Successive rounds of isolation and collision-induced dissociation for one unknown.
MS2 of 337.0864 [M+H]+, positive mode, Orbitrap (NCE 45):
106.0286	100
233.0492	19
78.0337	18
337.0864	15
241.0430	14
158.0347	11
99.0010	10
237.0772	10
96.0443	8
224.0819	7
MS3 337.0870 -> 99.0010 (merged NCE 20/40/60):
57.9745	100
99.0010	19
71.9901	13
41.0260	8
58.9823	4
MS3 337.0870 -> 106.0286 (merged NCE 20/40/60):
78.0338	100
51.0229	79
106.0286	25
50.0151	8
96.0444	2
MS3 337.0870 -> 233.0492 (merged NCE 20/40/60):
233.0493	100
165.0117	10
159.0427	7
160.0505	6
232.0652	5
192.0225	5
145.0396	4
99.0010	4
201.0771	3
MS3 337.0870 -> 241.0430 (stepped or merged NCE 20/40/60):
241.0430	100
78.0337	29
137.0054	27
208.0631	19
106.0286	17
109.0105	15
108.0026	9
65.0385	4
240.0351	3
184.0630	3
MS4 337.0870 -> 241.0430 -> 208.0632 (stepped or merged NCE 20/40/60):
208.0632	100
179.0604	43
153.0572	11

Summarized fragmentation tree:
C16H13N6OS+ -(C10H9N5S)-> C6H4NO+
What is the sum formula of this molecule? C16H12N6OS
Structure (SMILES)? Cc1nnc2sc(-c3cccc(NC(=O)c4cccnc4)c3)nn12
Give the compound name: N-[3-(3-methyl[1,2,4]triazolo[3,4-b][1,3,4]thiadiazol-6-yl)phenyl]nicotinamide
